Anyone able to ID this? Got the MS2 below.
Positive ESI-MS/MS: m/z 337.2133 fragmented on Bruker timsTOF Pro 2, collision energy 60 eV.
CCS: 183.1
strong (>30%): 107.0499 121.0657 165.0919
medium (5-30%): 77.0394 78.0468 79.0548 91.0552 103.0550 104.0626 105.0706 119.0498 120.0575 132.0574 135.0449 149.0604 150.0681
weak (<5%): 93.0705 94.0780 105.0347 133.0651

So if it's [M+H]+, the molecule itself is 337.2133 - 1.0073 = 336.2060 Da.
Elemental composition C18H28N2O4 (+3.3 ppm, RDBE 6), picked from 25 formulas within 10 ppm.
How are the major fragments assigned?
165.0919 C10H13O2+, loss of C8H16N2O2
121.0657 C8H9O+, loss of C10H20N2O3; methoxybenzyl
120.0575 C8H8O+, loss of C10H21N2O3
107.0499 C7H7O+, loss of C11H22N2O3; hydroxybenzyl
91.0552 C7H7+, loss of C11H22N2O4; benzyl/tropylium
Substructure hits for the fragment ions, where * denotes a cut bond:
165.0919 *Cc1cc(OC)c(OC)cc1C
Verdict: COc1cc(C)c(CN(C)C(=O)C2(OC)CCNCC2)cc1OC (formula C18H28N2O4).
